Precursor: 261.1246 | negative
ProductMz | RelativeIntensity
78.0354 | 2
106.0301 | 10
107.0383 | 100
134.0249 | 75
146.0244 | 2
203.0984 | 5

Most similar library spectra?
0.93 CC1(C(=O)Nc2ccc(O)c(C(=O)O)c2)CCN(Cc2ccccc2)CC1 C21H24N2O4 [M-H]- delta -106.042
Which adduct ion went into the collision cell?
[M-H]-
Top-ranked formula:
C14H18N2O3
For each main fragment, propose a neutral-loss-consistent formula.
134.0249 C7H4NO2-, 107.0383 C6H5NO-, 106.0301 C6H4NO-
Molecular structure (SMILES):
CC1(C)CC1C(=O)Nc1ccc(OCC(N)=O)cc1
MS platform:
Bruker timsTOF Pro 2
CE:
40 eV
Collision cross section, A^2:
170.6
